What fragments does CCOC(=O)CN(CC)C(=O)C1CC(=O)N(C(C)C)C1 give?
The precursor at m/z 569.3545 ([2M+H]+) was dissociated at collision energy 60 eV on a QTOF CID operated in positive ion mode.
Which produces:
285.180 25 C14H25N2O4+
214.107 999 C10H16NO4+
186.112 124 C9H16NO3+
186.075 65 C8H12NO4+
169.098 147 C8H13N2O2+
140.072 127 C7H10NO2+
132.102 406 C6H14NO2+
84.045 290 C4H6NO+
72.081 484 C4H10N+
